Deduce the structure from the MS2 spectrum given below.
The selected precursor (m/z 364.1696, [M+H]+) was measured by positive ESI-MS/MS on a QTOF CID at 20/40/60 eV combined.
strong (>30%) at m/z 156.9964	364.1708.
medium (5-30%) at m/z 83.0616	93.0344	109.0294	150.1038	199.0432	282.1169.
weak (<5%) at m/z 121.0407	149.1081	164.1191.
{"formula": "C18H25N3O3S", "rdbe": "8", "smiles": "CC(C)Oc1ccc(S(=O)(=O)N2CCCCC2c2ccnn2C)cc1"}
